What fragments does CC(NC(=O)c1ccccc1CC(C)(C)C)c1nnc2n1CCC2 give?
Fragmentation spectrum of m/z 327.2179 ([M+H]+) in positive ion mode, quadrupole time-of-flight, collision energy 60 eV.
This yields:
weak (below 5%): m/z 82.0409; 105.0706; 117.0710; 119.0501; 131.0866; 133.0658; 136.0877; 151.0989
medium (5-30%): m/z 91.0551; 110.0722; 115.0549; 128.0626; 129.0705; 157.1018
strong (above 30% of base peak): m/z 141.0706; 142.0783
Collision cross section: 182.7
